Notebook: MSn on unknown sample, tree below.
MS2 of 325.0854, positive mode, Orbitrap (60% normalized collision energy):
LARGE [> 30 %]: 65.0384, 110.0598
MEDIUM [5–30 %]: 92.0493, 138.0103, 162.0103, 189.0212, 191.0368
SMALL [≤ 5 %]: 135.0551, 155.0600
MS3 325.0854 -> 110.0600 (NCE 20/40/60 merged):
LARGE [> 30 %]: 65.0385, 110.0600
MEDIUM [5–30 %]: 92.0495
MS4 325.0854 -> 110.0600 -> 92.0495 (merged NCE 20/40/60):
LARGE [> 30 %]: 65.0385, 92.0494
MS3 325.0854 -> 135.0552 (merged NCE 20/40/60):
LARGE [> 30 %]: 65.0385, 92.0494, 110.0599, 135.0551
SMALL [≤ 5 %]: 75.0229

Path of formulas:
C17H14ClN4O+ -(C10H7ClN2)-> C7H7N2O+
In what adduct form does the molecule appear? [M+H]+. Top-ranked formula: C17H13ClN4O. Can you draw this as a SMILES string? O=C(NCc1ccccn1)c1ccnc(-c2ccc(Cl)cc2)n1.
